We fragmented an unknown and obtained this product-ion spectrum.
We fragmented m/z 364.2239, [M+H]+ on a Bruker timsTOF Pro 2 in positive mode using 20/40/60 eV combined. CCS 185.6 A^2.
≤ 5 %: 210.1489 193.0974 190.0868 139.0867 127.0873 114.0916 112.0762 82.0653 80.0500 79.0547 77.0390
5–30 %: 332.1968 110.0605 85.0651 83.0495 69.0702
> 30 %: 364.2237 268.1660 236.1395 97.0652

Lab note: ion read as [M+H]+, so M = 364.2239 - 1.0073 = 363.2166 Da.
Taking C19H29N3O4 from the 30 candidates at 10 ppm (+2.2 ppm error, RDBE 7).
Proposed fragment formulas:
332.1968 C18H26N3O3+, loss of methanol (CH4O)
268.1660 C13H22N3O3+, loss of C6H8O
236.1395 C12H18N3O2+, loss of C7H12O2
110.0605 C6H8NO+, loss of C13H22N2O3
97.0652 C6H9O+, loss of C13H21N3O3
85.0651 C5H9O+, loss of C14H21N3O3
83.0495 C5H7O+, loss of C14H23N3O3
Proposed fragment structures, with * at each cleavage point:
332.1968 *C1(c2nc(C3CCOCC3)no2)CCN(C(=O)C2CC2(C)C)CC1
268.1660 *N1CCC(OC)(c2nc(C3CCOCC3)no2)CC1
236.1395 *N1CCC(*)(c2nc(C3CCOCC3)no2)CC1
110.0605 *N(*)C(=O)C1CC1(C)C
Identity: 1-(2,2-dimethylcyclopropanecarbonyl)-4-methoxy-4-[3-(oxan-4-yl)-1,2,4-oxadiazol-5-yl]piperidine, C19H29N3O4, structure COC1(c2nc(C3CCOCC3)no2)CCN(C(=O)C2CC2(C)C)CC1.
